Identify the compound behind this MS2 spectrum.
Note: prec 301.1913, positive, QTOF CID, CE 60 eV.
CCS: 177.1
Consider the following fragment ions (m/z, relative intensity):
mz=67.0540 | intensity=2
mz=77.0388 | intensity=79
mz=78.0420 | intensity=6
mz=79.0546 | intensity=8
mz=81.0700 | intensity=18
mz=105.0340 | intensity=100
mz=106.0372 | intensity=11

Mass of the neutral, [M+H-H2O]+ basis: 301.1913 + 17.0033 = 318.1946 Da
formula_candidates=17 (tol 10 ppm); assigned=C18H26N2O3; error=+0.8 ppm; rdbe=7
Formulas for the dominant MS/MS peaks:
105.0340 C7H5O+, loss of C11H20N2O; benzoyl
81.0700 C6H9+, loss of C12H16N2O2
79.0546 C6H7+, loss of C12H18N2O2
77.0388 C6H5+, loss of C12H20N2O2; phenyl
It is N-(2-cyclohexyl-2-hydroxypropyl)-2-(phenylformamido)acetamide, C18H26N2O3; SMILES string c1ccccc1C(=O)NCC(=O)NCC(C)(O)C1CCCCC1.
